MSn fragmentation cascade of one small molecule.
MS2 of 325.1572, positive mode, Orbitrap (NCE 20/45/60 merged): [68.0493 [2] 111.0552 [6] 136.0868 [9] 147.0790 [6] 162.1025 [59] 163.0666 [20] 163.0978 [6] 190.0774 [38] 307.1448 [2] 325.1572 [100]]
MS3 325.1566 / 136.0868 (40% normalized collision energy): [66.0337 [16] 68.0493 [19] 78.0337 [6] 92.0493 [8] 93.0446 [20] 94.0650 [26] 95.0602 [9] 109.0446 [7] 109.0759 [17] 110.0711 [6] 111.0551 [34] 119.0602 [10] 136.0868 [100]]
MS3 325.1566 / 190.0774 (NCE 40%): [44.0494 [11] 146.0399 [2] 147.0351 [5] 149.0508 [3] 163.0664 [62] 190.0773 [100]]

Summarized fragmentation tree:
C17H18FN6+, minus C10H8FN3 gives C7H10N3+
C17H18FN6+, minus C7H9N3 gives C10H9FN3+
ADDUCT	[M+H]+
FORMULA	C17H17FN6
SMILES	c1(C)ccnc(N2CCN(c3ncnc4cc(F)ccc34)CC2)n1
